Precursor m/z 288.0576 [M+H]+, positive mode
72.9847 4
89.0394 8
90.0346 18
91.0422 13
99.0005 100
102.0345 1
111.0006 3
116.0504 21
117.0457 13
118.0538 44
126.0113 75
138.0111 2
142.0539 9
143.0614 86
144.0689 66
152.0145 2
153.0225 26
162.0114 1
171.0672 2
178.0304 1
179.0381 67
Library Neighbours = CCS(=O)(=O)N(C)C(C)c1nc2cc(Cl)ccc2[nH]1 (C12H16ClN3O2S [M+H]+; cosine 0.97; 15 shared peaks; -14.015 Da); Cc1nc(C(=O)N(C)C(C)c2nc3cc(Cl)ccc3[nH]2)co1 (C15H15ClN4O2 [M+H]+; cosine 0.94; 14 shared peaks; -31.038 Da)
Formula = C11H14ClN3O2S
Smiles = CC(c1nc2cc(Cl)ccc2[nH]1)N(C)S(C)(=O)=O
Instrument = Bruker timsTOF Pro 2
Collision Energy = 60 eV
Ccs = 162.6
